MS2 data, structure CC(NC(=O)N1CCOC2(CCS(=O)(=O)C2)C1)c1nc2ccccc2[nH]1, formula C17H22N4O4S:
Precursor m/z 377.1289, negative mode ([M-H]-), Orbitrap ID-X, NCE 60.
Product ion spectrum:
big peaks (>30%): 143.061. mid-size peaks (5-30%): 41.998 / 63.962 / 78.985 / 160.088.
